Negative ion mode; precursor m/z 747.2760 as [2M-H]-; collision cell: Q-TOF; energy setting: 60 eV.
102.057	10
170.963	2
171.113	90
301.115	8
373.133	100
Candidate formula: C18H22N4O3S
Can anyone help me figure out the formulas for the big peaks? 171.113 C8H15N2O2-; 102.057 C4H8NO2-
Annotated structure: CCN(CC(=O)O)C1CC(NC(=O)Cc2csc(-c3cccnc3)n2)C1
